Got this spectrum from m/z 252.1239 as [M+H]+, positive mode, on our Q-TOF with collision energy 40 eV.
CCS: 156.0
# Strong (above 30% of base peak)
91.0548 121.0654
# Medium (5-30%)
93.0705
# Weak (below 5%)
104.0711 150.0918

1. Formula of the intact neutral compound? C13H17NO4
2. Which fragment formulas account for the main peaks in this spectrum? 121.0654 C8H9O+; 104.0711 C4H10NO2+; 93.0705 C7H9+; 91.0548 C7H7+
3. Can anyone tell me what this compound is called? methyl 3-[2-(2-methoxyphenyl)acetamido]propanoate
4. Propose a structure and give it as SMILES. COC(=O)CCNC(=O)Cc1ccccc1OC
